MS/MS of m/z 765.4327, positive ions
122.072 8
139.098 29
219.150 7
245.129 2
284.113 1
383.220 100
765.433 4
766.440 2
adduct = [2M+H]+
formula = C20H26N6O2
fragments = 383.220 C20H27N6O2+, 139.098 C6H11N4+, 122.072 C6H8N3+
smiles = C(=O)(Nc1ccc(C(=O)N2CCCCCC2)cc1)NC1CCCn2ncnc21
name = 1-[4-(azepane-1-carbonyl)phenyl]-3-{5H,6H,7H,8H-[1,2,4]triazolo[1,5-a]pyridin-8-yl}urea
instrument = Bruker timsTOF Pro 2
collision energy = 20/40/60 eV combined
ccs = 286.1
